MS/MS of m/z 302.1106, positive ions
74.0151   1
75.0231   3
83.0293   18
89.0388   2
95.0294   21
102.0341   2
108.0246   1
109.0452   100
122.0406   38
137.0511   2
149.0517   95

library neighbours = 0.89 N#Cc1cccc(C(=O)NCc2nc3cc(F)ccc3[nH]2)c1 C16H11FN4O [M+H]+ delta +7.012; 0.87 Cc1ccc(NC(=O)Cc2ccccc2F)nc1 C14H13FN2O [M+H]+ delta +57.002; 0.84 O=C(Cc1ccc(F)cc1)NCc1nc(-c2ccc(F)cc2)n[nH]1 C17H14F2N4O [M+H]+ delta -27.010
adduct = [M+H]+
candidate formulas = C16H13F2N3O (+2.2 ppm), C8H17F2N5O3S (+4.3 ppm), C9H24N3O2PS2 (-4.8 ppm), C10H23NO5S2 (+5.2 ppm), C15H15N3O4 (-9.7 ppm); 38 CHNOPSFCl formulas within 10 ppm
formula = C16H13F2N3O
fragments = 122.0406 C7H5FN+; 109.0452 C7H6F+; 95.0294 C6H4F+; 75.0231 C6H3+
diagnostic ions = 109.0452 = fluorobenzyl
name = N-[(5-fluoro-1H-1,3-benzodiazol-2-yl)methyl]-2-(2-fluorophenyl)acetamide
smiles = Fc1ccc2[nH]c(CNC(=O)Cc3ccccc3F)nc2c1
instrument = Bruker timsTOF Pro 2
collision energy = 60 eV
ccs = 168.9
